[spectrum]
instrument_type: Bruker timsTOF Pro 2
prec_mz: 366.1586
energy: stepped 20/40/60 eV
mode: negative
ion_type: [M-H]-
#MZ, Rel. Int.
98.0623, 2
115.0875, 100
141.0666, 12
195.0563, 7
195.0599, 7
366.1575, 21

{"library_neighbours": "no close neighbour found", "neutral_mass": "367.1663", "candidate_formulas": "C18H26ClN3O3 (-1.1 ppm), C11H23ClFN9O2 (+3.1 ppm), C17H23F2N5S (+4.5 ppm); 55 CHNOPSFCl formulas within 10 ppm", "formula": "C18H26ClN3O3", "fragments": "141.0666 C6H9N2O2-; 115.0875 C5H11N2O-", "smiles": "CCNC(=O)C(C)NC(=O)NCC1(c2cccc(Cl)c2)CCOCC1", "name": "2-[({[4-(3-chlorophenyl)oxan-4-yl]methyl}carbamoyl)amino]-N-ethylpropanamide"}
